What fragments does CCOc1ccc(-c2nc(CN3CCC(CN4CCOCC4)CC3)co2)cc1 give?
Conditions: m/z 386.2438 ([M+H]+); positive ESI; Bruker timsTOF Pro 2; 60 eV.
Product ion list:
LARGE [30-100%]: 147.081 119.050 | MEDIUM [5-30%]: 91.055 146.061 | SMALL [0-5%]: 174.092 103.055 118.042
CCS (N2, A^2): 196.6
